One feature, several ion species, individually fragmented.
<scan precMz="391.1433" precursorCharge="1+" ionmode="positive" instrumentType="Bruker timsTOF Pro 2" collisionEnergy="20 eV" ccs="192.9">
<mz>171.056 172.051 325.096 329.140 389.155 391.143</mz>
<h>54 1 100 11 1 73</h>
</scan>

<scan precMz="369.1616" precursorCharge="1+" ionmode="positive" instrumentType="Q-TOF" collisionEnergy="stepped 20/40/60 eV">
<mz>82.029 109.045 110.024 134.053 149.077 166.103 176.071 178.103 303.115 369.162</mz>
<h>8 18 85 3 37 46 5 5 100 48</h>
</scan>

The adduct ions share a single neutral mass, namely 368.1541 from 391.1433 as [M+Na]+; 368.1543 from 369.1616 as [M+H]+.
Question: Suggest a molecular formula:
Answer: C21H21FN2O3
Question: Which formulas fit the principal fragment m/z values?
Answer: from the [M+H]+ precursor, 303.115 C16H16FN2O3+; 166.103 C10H13FN+; 149.077 C10H10F+; 110.024 C5H4NO2+; 109.045 C7H6F+
Question: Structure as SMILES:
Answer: CC1c2ccc(F)cc2CCN1C(=O)CN1C(=O)C2C3C=CC(C3)C2C1=O
